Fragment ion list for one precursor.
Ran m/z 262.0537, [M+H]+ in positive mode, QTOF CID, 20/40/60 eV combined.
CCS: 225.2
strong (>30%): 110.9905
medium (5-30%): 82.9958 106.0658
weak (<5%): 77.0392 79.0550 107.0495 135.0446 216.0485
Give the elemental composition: C13H11NO3S. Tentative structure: O=C(NC(C(=O)O)c1ccccc1)c1cccs1.
